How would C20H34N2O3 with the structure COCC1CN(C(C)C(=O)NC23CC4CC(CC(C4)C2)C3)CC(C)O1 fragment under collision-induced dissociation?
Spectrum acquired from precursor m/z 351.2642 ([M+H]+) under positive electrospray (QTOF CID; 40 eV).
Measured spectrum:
{"msms": [[114.0917, 3, "C6H12NO+"], [127.0994, 3, "C7H13NO+"], [135.1175, 21, "C10H15+"], [140.1076, 7, "C8H14NO+"], [172.1342, 100, "C9H18NO2+"], [351.2648, 3, "C20H35N2O3+"]]}
CCS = 195.6
